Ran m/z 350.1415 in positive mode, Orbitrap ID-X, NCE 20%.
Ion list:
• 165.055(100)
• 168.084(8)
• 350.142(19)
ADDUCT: [M+H]+
CANDIDATE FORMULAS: C12H24N5O3PS (+1.4 ppm), C18H23NO4S (-1.6 ppm), C11H23N7O2S2 (-3.6 ppm), C9H22F2N5O5P (+4.5 ppm); 34 CHNOPSFCl formulas within 5 ppm
FORMULA: C18H23NO4S
GROUPS: amide, alcohol, methoxy, benzene ring, thiophene
SMILES: COc1cccc(C(=O)NCCC(CCO)c2cccs2)c1OC
